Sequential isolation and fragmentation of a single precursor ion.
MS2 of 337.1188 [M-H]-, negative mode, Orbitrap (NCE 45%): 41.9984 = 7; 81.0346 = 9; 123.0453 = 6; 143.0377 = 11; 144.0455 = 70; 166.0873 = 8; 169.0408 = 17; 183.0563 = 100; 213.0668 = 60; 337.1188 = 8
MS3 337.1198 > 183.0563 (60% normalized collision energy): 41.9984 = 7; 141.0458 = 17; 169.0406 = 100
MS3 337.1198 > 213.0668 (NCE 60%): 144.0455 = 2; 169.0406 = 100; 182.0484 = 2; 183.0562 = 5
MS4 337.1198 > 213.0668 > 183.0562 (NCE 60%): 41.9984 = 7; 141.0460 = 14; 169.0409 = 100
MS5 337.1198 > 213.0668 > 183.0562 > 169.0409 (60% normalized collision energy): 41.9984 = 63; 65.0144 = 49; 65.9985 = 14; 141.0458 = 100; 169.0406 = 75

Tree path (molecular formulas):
C19H17N2O4- -(C8H10O3)-> C11H7N2O-
C19H17N2O4- -(C7H8O2)-> C12H9N2O2- -(CH2O)-> C11H7N2O- -(CH2)-> C10H5N2O-
Which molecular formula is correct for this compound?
C19H18N2O4
Which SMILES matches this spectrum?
Cc1ccc(C2COCCN2C(=O)c2c[nH]c(=O)c3ccccc23)o1
